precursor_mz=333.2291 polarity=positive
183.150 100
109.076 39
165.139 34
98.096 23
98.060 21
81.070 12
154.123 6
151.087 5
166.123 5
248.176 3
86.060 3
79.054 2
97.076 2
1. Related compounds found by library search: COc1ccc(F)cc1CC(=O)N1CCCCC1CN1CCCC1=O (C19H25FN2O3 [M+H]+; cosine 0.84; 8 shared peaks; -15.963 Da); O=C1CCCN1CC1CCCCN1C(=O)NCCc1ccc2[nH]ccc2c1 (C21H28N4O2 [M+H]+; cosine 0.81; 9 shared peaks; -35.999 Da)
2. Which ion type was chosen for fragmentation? [M+H]+
3. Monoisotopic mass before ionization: 332.2212
4. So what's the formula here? C18H28N4O2
5. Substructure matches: amide, lactam, piperidine, pyrazole
6. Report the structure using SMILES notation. Cc1c(CCC(=O)N2CCCCC2CN2CCCC2=O)cnn1C
7. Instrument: Bruker timsTOF Pro 2
8. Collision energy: 40 eV
9. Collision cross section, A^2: 174.8
